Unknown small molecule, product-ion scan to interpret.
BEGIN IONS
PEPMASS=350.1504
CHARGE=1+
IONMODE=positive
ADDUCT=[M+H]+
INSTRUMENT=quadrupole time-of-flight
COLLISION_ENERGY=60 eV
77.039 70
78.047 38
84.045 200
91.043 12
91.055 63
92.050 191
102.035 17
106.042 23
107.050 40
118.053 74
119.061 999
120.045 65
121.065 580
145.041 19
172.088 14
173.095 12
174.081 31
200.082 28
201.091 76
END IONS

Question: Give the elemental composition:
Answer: C20H19N3O3
Question: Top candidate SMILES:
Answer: c1cc(-c2nc(C)cc(=O)[nH]2)ccc1NC(=O)Cc1ccc(OC)cc1
